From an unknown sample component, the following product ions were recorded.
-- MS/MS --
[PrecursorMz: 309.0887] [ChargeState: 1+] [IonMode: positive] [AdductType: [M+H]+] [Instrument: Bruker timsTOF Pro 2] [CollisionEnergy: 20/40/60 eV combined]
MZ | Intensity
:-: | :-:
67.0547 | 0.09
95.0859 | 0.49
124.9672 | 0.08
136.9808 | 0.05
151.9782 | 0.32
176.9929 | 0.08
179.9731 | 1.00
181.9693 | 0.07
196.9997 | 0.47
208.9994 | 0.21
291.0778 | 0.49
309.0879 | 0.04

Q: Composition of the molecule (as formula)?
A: C12H15F3N2O2S
Q: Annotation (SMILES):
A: C1CCCC(O)C1CNC(=O)c1ncsc1C(F)(F)F
